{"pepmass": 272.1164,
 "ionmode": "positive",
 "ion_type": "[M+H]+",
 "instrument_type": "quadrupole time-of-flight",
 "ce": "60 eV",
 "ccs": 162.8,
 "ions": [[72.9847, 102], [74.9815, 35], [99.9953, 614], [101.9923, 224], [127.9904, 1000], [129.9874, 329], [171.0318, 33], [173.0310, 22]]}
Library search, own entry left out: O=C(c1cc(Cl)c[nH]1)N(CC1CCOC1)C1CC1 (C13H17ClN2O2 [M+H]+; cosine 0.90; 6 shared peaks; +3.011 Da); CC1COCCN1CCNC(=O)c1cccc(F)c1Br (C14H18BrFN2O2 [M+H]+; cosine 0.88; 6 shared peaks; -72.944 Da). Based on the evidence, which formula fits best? C12H18ClN3O2. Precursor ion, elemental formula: C12H19ClN3O2+. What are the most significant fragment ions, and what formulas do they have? 171.0318 C7H8ClN2O+, 127.9904 C5H3ClNO+, 99.9953 C4H3ClN+. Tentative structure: CC1COCCN1CCNC(=O)c1cc(Cl)c[nH]1.
